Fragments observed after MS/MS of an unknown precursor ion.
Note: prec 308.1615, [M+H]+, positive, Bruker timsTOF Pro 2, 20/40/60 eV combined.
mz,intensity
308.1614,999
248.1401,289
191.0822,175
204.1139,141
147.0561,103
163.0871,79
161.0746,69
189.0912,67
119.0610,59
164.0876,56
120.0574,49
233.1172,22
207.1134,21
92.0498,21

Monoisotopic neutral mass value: 307.1532. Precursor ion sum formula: C15H22N3O4+. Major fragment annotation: 248.1401 C13H18N3O2+, 204.1139 C11H14N3O+, 191.0822 C10H11N2O2+, 163.0871 C9H11N2O+, 147.0561 C8H7N2O+. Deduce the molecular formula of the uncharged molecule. C15H21N3O4. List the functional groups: ester; amide; methoxy; aniline nitrogen; pyridine; morpholine. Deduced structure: COC(=O)C(C)(C)NC(=O)c1ccc(N2CCOCC2)nc1.
